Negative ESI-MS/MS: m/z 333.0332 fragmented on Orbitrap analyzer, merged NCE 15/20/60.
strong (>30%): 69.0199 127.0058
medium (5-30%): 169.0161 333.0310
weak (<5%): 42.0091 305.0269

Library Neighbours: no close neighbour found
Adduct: [M-H]-
Candidate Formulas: C13H11ClN6OS (+0.4 ppm), C12H13Cl2FN4O2 (+1.5 ppm), C11H10N8OS2 (-4.3 ppm); 57 CHNOPSFCl formulas within 5 ppm
Formula: C13H11ClN6OS
Groups: amide, pyridine, thiophene, aryl chloride
Smiles: O=C(CC(c1ccsc1)n1cnnn1)Nc1ccc(Cl)cn1
